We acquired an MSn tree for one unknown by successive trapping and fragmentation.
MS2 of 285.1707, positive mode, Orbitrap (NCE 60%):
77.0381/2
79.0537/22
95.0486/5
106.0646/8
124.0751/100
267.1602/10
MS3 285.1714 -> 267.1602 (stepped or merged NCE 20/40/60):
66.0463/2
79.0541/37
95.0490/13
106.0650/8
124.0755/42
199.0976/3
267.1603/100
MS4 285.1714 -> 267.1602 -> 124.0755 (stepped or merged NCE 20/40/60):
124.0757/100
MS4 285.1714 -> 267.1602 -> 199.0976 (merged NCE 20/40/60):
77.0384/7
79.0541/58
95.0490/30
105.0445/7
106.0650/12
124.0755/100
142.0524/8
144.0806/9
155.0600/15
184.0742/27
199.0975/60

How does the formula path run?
C16H21N4O+ -(H2O)-> C16H19N4+ -(C5H8)-> C11H11N4+
ADDUCT: [M+H]+
FORMULA: C16H20N4O
SMILES: c1(NC(=O)c2cc(CC)ccn2)cc(C2CCCC2)[nH]n1
